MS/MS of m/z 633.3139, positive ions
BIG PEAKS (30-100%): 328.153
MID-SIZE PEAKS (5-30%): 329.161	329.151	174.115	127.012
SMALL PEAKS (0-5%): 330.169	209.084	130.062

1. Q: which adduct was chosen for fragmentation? [2M+Na]+
2. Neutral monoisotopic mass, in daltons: 305.1627
3. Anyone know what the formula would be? C17H23NO4
4. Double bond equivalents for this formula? 7
5. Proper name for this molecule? methyl 2-[2-(2-methylphenyl)-N-(oxan-4-yl)acetamido]acetate
6. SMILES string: COC(=O)CN(C(=O)Cc1ccccc1C)C1CCOCC1
7. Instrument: Bruker timsTOF Pro 2
8. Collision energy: 60 eV
9. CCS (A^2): 247.9
